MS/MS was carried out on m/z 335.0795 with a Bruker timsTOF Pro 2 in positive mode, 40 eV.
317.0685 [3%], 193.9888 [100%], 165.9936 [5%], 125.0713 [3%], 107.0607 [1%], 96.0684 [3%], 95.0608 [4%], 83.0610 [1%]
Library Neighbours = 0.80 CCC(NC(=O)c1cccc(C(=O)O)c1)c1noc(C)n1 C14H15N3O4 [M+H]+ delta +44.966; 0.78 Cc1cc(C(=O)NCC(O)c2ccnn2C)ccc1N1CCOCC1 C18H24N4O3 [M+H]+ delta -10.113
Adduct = [M+H]+
Formula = C12H13F3N4O2S
Fragments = 193.9888 C6H3F3NOS+; 165.9936 C5H3F3NS+; 95.0608 C5H7N2+
Smiles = Cc1nc(C(F)(F)F)sc1C(=O)NC(CO)c1ccnn1C
Name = N-[2-hydroxy-1-(1-methyl-1H-pyrazol-5-yl)ethyl]-4-methyl-2-(trifluoromethyl)-1,3-thiazole-5-carboxamide
